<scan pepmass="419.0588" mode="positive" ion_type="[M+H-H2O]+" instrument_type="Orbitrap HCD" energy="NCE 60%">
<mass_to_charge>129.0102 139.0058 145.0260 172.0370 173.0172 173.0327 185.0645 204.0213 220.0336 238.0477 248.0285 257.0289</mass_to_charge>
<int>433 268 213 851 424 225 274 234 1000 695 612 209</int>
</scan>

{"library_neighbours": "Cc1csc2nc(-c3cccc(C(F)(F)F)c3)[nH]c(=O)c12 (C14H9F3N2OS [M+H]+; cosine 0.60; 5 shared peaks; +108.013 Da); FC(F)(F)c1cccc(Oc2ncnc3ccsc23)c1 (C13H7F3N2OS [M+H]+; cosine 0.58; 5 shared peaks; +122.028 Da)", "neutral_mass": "436.0609", "formula": "C19H13BClF3N2O4", "precursor_ion": "C19H12BClF3N2O3+", "smiles": "c1nc(Oc2ccc(C(F)(F)F)cc2)ccc1C(=O)Nc1ccc(Cl)cc1B(O)O", "name": "HSL-IN-1"}
